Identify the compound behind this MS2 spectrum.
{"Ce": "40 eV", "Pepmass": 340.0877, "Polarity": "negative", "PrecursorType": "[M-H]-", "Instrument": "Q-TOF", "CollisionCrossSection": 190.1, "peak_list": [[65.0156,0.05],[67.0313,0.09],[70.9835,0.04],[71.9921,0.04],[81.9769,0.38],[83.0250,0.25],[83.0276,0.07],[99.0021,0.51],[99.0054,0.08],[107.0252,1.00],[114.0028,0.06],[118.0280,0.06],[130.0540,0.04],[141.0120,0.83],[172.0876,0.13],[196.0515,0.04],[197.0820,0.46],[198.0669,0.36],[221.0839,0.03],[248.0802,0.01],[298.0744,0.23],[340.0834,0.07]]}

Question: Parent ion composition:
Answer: C16H14N5O2S-
Question: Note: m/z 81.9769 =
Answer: C3NS-
Question: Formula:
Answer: C16H15N5O2S
Question: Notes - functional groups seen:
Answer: amide; benzene ring; imidazole; thiazole
Question: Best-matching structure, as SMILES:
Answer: CC(=O)Nc1nc(C(=O)Nc2cccc(Cn3ccnc3)c2)cs1
